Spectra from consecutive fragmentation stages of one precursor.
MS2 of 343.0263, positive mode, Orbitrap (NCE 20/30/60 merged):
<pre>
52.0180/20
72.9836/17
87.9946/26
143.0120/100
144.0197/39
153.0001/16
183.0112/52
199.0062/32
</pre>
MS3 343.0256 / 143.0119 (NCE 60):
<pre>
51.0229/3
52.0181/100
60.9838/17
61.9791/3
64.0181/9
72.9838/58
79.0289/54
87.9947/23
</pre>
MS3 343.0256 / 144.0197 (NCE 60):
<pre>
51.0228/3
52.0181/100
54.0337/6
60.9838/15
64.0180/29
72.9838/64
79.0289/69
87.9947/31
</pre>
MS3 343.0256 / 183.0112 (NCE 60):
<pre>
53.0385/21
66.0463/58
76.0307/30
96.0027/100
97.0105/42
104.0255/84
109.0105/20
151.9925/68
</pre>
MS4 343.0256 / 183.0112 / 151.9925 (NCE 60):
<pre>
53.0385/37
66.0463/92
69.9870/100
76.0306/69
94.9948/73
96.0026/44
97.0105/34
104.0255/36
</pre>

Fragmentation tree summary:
C12H12ClN4O4S+, minus C8H8O4S gives C4H4ClN4+
C12H12ClN4O4S+, minus C4H5ClN4O gives C8H7O3S+, minus CH3O gives C7H4O2S+
Which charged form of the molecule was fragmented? [M+H]+
Which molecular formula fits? C12H11ClN4O4S
Suggested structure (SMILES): COC(=O)c1ccccc1S(=O)(=O)NNc1ccc(Cl)nn1
